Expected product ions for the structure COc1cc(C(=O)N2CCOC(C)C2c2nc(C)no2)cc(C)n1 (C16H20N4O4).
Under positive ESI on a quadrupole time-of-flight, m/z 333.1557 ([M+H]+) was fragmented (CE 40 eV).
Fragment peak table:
m/z 81.035; 32 = C5H5O+ / 108.045; 27 = C6H6NO+ / 122.061; 433 = C7H8NO+ / 123.068; 492 / 136.040; 25 = C7H6NO2+ / 149.072; 46 = C8H9N2O+ / 150.056; 1000 = C8H8NO2+ / 161.035; 35 = C8H5N2O2+ / 165.067; 23 = C8H9N2O2+ / 165.103; 25 = C9H13N2O+ / 168.066; 48 / 191.119; 140 = C11H15N2O+ / 193.062; 179 = C9H9N2O3+ / 193.098; 31 = C10H13N2O2+ / 219.113; 41 = C12H15N2O2+ / 221.093; 48 = C11H13N2O3+ / 221.129; 63 = C12H17N2O2+ / 249.124; 104 = C13H17N2O3+ / 276.136; 26 / 333.156; 42 = C16H21N4O4+
